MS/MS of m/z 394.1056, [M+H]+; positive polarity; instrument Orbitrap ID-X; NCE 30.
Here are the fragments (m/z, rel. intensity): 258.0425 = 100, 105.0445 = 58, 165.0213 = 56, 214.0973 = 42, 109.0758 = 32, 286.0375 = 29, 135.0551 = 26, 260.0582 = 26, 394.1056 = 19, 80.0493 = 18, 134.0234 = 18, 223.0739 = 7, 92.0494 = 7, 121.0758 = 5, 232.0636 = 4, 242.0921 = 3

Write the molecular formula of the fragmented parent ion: C20H17ClN5O2+. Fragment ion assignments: 258.0425 C13H9ClN3O+; 214.0973 C12H12N3O+; 165.0213 C8H6ClN2+; 109.0758 C6H9N2+; 105.0445 C6H5N2+. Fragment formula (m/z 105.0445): C6H5N2+. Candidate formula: C20H16ClN5O2. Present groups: amide, benzene ring, pyridine, aryl chloride. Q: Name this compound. 1-{[5-(4-CHLOROPHENYL)-1,2,4-OXADIAZOL-3-YL]METHYL}-N-[(PYRIDIN-3-YL)METHYL]-1H-PYRROLE-2-CARBOXAMIDE. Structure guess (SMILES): O=C(NCc1cccnc1)c1cccn1Cc1noc(-c2ccc(Cl)cc2)n1.
